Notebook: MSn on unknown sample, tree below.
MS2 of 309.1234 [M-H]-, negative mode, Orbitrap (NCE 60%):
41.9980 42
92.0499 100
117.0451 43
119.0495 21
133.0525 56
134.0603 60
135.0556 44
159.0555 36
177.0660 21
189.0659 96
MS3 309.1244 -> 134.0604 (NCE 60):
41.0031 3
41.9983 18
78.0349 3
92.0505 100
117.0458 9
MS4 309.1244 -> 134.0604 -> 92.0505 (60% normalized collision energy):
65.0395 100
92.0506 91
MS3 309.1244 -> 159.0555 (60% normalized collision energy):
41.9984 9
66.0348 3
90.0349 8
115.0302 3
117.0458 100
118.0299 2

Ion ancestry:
C18H17N2O3- -(C10H9NO2)-> C8H8NO- -(C2H2O)-> C6H6N-
C18H17N2O3- -(C9H10O2)-> C9H7N2O-
Q: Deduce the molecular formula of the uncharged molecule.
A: C18H18N2O3
Q: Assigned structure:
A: CC(=O)Nc1ccc(C(=O)NCC2COc3ccccc32)cc1
